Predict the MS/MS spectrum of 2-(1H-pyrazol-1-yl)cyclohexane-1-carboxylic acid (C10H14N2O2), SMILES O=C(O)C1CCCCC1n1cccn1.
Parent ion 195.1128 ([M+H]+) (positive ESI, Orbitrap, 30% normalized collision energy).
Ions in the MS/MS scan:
195.1133 8
177.1027 86
149.1077 9
136.0397 3
109.0650 75
81.0700 100
79.0544 3
69.0448 53
